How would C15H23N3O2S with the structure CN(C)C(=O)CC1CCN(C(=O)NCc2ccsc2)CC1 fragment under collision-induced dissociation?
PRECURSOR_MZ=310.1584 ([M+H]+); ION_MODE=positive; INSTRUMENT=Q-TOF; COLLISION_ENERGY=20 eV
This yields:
               Mass  relative abundance
---------------------------------------
             97.011                  27
            126.092                   9
            154.124                   6
            169.134                  14
            171.150                   9
            197.129                 100
            212.140                   3
            267.153                   8
            310.159                  15
